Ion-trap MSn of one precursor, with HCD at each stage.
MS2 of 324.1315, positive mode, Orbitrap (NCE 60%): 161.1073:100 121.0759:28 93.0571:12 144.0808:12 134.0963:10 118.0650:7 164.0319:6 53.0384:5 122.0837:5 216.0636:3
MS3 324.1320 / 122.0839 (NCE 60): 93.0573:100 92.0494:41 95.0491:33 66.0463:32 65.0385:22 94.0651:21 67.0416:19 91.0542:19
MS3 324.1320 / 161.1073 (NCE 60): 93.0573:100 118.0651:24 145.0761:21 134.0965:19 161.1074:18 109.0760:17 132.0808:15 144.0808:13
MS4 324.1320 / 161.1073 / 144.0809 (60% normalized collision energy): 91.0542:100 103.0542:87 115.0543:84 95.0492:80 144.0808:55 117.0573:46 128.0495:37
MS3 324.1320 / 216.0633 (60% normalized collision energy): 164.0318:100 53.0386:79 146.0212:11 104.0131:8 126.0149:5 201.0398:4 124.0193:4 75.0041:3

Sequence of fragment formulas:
C16H17F3N3O+, minus C9H7F3NO gives C7H10N2+
C16H17F3N3O+, minus C6H4F3NO gives C10H13N2+, minus H3N gives C10H10N+
C16H17F3N3O+, minus C6H8N2 gives C10H9F3NO+
Question: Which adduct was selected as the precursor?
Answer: [M+H]+
Question: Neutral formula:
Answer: C16H16F3N3O
Question: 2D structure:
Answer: Cc1cc(N2CCC(Oc3ccc(C(F)(F)F)cn3)C2)ccn1
